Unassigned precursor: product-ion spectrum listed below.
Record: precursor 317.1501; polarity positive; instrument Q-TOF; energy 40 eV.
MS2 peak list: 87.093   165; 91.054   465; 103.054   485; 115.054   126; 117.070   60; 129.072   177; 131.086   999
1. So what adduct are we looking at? [M+H]+
2. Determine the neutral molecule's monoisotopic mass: 316.1423
3. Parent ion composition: C17H21N2O4+
4. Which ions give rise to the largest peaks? 131.086 C10H11+, 103.054 C8H7+, 91.054 C7H7+
5. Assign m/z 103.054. C8H7+
6. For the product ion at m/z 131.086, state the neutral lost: C7H10N2O4
7. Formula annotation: C17H20N2O4
8. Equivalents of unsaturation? 9
9. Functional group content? carboxylic acid; amide; benzene ring; piperazine
10. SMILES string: O=C(O)C(=O)N1CCN(C(=O)C2(c3ccccc3)CCC2)CC1
